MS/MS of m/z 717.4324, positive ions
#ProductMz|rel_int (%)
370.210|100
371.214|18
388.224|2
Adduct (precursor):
[2M+Na]+
Provide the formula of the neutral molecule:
C19H29N3O3
Note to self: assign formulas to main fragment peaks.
370.210 C19H29N3NaO3+
MS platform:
Bruker timsTOF Pro 2
Collision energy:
60 eV
Collision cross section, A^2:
273.2
